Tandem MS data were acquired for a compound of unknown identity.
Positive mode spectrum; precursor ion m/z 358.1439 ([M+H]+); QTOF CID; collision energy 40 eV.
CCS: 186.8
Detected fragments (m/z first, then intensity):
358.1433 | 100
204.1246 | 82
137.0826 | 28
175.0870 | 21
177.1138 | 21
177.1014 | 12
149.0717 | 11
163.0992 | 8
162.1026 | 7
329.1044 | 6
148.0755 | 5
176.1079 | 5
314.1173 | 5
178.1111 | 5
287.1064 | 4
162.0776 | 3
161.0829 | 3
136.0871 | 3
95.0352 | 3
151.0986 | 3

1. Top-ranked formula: C18H20ClN5O
2. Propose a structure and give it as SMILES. CCCc1cc(N2CCOC(c3cccc(Cl)c3)C2)n2ncnc2n1
